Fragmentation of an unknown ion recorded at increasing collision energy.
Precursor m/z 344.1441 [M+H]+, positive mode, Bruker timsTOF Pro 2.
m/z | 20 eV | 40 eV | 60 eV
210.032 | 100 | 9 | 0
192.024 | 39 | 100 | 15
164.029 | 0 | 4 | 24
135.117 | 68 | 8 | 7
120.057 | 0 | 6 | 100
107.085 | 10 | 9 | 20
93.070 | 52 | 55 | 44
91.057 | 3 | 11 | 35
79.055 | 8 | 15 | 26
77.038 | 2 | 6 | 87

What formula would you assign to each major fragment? 210.032 C8H8N3O2S+; 192.024 C8H6N3OS+; 164.029 C7H6N3S+; 135.117 C10H15+; 93.070 C7H9+; 79.055 C6H7+; 77.038 C6H5+
Candidate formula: C18H21N3O2S
Which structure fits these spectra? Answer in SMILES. Cn1cc(-c2nc(C(=O)OCC3=CCC4CC3C4(C)C)cs2)cn1
